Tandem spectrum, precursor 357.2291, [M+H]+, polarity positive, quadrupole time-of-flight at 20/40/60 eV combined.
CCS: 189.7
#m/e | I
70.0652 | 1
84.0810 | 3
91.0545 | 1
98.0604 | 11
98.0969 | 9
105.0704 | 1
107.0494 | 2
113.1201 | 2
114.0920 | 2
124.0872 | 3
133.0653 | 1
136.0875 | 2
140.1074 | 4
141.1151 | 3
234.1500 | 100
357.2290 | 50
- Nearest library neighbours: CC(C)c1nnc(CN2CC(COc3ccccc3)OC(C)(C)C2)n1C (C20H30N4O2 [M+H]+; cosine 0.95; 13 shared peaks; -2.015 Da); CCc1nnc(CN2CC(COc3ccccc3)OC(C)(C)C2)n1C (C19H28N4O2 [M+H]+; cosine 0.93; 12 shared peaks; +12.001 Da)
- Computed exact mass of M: 356.2212
- Suggest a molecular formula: C20H28N4O2
- Ion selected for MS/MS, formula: C20H29N4O2+
- Structure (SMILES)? c1cccc(OCC2CN(Cc3nnc(C4CC4)n3C)CC(C)(C)O2)c1
- Compound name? 4-[(5-cyclopropyl-4-methyl-4H-1,2,4-triazol-3-yl)methyl]-2,2-dimethyl-6-(phenoxymethyl)morpholine
